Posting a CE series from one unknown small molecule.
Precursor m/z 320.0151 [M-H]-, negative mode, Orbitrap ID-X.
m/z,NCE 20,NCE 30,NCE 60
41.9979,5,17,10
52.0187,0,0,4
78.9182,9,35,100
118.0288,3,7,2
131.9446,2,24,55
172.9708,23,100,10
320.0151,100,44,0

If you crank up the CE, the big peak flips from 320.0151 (C12H11BrN5O-) to 78.9182 (Br-).
Question: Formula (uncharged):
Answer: C12H12BrN5O
Question: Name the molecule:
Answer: 4-bromo-1,3-dimethyl-N'-(3-pyridinylmethylene)-1H-pyrazole-5-carbohydrazide
Question: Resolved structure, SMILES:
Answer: Cc1nn(C)c(C(=O)NN=Cc2cccnc2)c1Br
